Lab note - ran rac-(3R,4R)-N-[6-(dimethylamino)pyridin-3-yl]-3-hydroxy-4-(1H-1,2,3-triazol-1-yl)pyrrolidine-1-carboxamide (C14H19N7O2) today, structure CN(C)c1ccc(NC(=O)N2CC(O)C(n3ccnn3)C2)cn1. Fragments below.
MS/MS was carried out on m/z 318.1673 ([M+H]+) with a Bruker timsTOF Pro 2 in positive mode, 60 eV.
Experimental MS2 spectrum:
# major (>30%)
121.0405 [C6H5N2O+]	164.0831 [C8H10N3O+]	149.0593
# moderate (5-30%)
120.0328	148.0519 [C7H6N3O+]	162.0677 [C8H8N3O+]
# minor (<5%)
119.0251 [C6H3N2O+]	92.0379 [C5H4N2+]
